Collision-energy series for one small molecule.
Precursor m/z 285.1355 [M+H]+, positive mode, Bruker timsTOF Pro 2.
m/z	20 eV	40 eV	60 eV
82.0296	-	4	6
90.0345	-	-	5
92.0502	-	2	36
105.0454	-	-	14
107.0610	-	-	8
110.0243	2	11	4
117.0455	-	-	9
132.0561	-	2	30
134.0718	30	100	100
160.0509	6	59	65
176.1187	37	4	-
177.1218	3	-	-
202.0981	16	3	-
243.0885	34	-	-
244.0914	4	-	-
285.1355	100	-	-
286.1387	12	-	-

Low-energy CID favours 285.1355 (C15H17N4O2+), whereas high-energy CID favours 134.0718 (C7H8N3+).
{"fragments": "243.0885 C12H11N4O2+, 202.0981 C11H12N3O+, 176.1187 C10H14N3+, 160.0509 C8H6N3O+, 134.0718 C7H8N3+, 132.0561 C7H6N3+, 110.0243 C5H4NO2+", "formula": "C15H16N4O2", "smiles": "CC(C)n1c(NC(=O)Cc2ccon2)nc2ccccc21"}
